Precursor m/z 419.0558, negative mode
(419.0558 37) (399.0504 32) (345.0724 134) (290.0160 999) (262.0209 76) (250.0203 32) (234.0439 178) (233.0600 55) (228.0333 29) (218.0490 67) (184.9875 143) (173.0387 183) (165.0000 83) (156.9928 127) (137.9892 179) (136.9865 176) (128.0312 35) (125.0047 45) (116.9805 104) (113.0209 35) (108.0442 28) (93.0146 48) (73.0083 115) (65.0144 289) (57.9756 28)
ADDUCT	[M-H]-
FORMULA	C19H15ClF2N4OS
GROUPS	amide; thioether; benzene ring; pyrimidine; aryl fluoride; aryl chloride
SMILES	O=C(CSc1cc(NCc2ccc(Cl)cc2)ncn1)Nc1cc(F)ccc1F
INSTRUMENT	Orbitrap ID-X, MSn scans merged into one pseudo-MS2
COLLISION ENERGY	merged NCE 20/30/40/60
